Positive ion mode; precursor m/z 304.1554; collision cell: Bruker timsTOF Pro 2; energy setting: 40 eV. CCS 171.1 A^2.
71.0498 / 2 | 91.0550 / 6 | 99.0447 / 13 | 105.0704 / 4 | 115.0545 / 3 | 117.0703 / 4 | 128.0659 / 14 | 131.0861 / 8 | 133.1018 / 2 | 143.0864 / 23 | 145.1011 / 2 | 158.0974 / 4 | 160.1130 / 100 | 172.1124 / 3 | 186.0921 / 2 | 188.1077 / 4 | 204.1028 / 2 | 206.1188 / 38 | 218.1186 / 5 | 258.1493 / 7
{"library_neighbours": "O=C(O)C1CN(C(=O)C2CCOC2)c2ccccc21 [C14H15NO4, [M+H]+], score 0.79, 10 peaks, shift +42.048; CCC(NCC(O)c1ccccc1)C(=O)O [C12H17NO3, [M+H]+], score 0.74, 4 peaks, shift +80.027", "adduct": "[M+H]+", "neutral_mass": "303.1471", "candidate_formulas": "C15H26FNS2 (-3.1 ppm), C17H21NO4 (+3.5 ppm), C7H20ClF2N9 (-5.6 ppm); 23 CHNOPSFCl formulas within 10 ppm", "formula": "C17H21NO4", "smiles": "O=C(C1CCOC1)N1CCC(C(=O)O)(c2ccccc2)CC1"}
